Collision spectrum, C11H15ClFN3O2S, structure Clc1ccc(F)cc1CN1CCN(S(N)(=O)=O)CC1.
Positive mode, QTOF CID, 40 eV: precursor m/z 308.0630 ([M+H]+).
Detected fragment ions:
{"masses": [229.0906,186.0485,143.0063,85.0763], "heights": [455,72,999,256]}
CCS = 163.2
